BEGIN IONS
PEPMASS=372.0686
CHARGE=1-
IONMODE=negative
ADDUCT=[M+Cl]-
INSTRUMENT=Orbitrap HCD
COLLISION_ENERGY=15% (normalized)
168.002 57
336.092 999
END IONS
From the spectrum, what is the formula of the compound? C16H17ClFN3O2. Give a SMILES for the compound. CNC(=O)C1CCCCN1C(=O)c1[nH]c2ccc(F)cc2c1Cl.
